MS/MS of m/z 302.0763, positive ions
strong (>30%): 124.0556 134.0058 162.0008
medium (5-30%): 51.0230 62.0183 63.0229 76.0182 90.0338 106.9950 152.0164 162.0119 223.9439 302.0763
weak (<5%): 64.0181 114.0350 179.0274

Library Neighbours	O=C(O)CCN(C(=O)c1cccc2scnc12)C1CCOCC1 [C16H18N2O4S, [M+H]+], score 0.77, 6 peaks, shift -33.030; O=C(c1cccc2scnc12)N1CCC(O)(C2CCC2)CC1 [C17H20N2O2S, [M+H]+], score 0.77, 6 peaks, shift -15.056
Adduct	[M+H]+
Formula	C15H12FN3OS
Fragments	162.0008 C8H4NOS+; 134.0058 C7H4NS+; 124.0556 C7H7FN+; 90.0338 C6H4N+; 76.0182 C5H2N+; 63.0229 C5H3+
Smiles	c12cc(C(=O)NC(C)c3ncccc3F)ccc1ncs2
Instrument	Orbitrap ID-X, MSn scans merged into one pseudo-MS2
Collision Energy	merged NCE 20/30/40/60
